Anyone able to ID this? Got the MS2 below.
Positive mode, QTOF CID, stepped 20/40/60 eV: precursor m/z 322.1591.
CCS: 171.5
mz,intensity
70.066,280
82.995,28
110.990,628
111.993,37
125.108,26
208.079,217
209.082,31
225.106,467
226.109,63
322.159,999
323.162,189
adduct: [M+H]+
formula: C16H23N3O2S
smiles: O=C(NCC1CCCN(C(=O)c2ccsc2)C1)C1CCCN1
